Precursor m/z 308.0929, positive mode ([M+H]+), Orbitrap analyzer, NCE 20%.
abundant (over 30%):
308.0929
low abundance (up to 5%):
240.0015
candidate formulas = C11H10F5N5 (0.0 ppm), C13H16F3NO2S (+0.8 ppm), C11H13N7O2S (+1.6 ppm), C10H15ClFN5O3 (+2.9 ppm), C12H15F2NO6 (-3.6 ppm); 24 CHNOPSFCl formulas within 5 ppm
formula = C11H10F5N5
